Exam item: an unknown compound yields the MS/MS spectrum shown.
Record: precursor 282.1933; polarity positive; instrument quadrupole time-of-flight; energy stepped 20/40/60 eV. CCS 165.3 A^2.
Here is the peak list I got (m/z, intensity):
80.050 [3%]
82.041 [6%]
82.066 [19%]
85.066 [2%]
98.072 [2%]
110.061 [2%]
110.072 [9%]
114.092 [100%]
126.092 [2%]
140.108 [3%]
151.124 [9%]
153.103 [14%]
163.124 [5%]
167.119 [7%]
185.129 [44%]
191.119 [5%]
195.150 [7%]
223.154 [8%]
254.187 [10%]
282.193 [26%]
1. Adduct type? [M+H]+
2. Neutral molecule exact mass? 281.1852
3. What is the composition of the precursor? C13H24N5O2+
4. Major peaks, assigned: 185.129 C9H17N2O2+; 153.103 C8H13N2O+; 151.124 C9H15N2+; 114.092 C6H12NO+; 82.066 C5H8N+
5. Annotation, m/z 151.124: C9H15N2+
6. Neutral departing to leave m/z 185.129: C4H7N3
7. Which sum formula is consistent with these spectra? C13H23N5O2
8. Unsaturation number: 5
9. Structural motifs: amide; methoxy; tertiary amine; pyrrolidine
10. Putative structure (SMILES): CCn1nncc1CN1CCCC1(COC)C(=O)NC
11. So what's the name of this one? 1-[(1-ethyl-1H-1,2,3-triazol-5-yl)methyl]-2-(methoxymethyl)-N-methylpyrrolidine-2-carboxamide
